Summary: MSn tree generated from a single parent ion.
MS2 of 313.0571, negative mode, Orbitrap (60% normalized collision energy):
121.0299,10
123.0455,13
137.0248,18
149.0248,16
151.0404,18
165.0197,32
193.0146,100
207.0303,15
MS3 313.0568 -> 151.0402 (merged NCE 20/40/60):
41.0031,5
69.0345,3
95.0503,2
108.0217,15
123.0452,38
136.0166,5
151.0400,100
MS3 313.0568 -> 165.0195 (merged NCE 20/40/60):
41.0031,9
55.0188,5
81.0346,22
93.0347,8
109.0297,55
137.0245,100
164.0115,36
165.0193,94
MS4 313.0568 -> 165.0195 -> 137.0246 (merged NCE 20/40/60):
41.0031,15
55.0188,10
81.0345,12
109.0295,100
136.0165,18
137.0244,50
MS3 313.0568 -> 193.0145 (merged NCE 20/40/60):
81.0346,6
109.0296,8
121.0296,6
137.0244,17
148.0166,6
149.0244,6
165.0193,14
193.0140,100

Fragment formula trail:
C13H13O9- -(C5H6O6)-> C8H7O3-
C13H13O9- -(C5H8O5)-> C8H5O4- -(CO)-> C7H5O3-
C13H13O9- -(C4H8O4)-> C9H5O5-
1. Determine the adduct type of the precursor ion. [M-H]-
2. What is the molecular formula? C13H14O9
3. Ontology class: Benzene and substituted derivatives
4. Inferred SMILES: O=C1OC2C(OC(CO)C(O)C2O)c2c1cc(O)c(O)c2O
5. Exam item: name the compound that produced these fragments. Norbergenin
6. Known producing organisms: Ardisia japonica, Mallotus philippinensis, Mallotus japonicus, among others
